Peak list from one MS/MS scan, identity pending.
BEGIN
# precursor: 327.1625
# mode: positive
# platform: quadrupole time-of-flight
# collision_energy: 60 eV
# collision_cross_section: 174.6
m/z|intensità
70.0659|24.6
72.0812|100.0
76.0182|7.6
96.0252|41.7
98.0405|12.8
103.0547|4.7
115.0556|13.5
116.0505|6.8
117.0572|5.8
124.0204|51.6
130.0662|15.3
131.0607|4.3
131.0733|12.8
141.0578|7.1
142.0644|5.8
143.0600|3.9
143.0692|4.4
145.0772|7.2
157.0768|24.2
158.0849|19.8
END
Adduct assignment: [M+H]+
What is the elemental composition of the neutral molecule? C18H19FN4O
2D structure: O=C(Nc1ccc2ccn(CCN(C)C)c2c1)c1ccncc1F
Compound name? N-{1-[2-(dimethylamino)ethyl]-1H-indol-6-yl}-3-fluoropyridine-4-carboxamide
